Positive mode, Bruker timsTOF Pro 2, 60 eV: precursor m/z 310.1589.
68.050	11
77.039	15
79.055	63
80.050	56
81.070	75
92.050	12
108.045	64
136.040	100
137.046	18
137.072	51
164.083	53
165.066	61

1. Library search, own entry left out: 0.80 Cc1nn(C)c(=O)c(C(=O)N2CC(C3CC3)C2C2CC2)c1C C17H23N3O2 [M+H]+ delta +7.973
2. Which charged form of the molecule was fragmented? [M+H]+
3. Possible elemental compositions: C23H19N (-0.4 ppm), C15H23N3O2S (+1.7 ppm), C12H21F2N3O4 (+5.2 ppm), C17H24ClNO2 (+6.7 ppm); 26 CHNOPSFCl formulas within 10 ppm
4. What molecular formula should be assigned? C15H23N3O2S
5. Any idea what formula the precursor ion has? C15H24N3O2S+
6. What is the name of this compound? 2,5,6-trimethyl-N-[3-(methylsulfanyl)cyclohexyl]-3-oxo-2,3-dihydropyridazine-4-carboxamide
7. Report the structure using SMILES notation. CSC1CCCC(NC(=O)c2c(C)c(C)nn(C)c2=O)C1
